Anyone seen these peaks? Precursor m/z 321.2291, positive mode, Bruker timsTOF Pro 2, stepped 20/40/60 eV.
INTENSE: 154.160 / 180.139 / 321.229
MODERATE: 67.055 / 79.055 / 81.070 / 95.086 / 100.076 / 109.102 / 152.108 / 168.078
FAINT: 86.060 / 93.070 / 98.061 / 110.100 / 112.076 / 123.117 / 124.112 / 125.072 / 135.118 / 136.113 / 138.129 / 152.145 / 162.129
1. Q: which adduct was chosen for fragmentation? [M+H]+
2. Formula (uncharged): C17H28N4O2
3. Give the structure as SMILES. C1CC2(CCCCC2)CCN1C(=O)NCCCc1nc(C)no1
